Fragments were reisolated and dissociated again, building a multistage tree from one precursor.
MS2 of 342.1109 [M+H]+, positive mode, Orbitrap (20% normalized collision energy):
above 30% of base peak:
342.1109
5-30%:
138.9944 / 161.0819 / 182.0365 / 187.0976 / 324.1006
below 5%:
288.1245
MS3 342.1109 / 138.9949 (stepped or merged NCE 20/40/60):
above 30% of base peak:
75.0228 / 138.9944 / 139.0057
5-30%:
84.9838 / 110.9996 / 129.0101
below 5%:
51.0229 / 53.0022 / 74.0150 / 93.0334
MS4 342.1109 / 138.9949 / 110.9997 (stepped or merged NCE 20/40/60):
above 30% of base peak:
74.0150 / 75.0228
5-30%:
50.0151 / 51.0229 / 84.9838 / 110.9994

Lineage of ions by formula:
C17H17ClN5O+, minus C10H13N5 gives C7H4ClO+, minus CO gives C6H4Cl+
1. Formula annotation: C17H16ClN5O
2. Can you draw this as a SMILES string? O=C(NCCNc1cc(-n2cccc2)ncn1)c1ccccc1Cl
